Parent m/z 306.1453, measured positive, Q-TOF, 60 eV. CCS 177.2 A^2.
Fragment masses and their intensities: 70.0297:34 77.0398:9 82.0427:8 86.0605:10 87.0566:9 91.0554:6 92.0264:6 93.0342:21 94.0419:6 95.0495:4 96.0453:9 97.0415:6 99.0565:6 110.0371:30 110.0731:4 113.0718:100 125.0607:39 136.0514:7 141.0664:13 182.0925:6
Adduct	[M+H]+
Neutral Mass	305.1376
Precursor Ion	C15H20N3O4+
Fragments	141.0664 C6H9N2O2+; 125.0607 C7H9O2+; 113.0718 C5H9N2O+; 110.0371 C4H4N3O+; 96.0453 C5H6NO+; 93.0342 C6H5O+; 87.0566 C3H7N2O+; 70.0297 C3H4NO+
Diagnostic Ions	77.0398 = phenyl
Formula	C15H19N3O4
Rdbe	8
Groups	methoxy, urea, benzene ring
Smiles	COc1cccc(OCCNC(=O)Nc2c(C)noc2C)c1
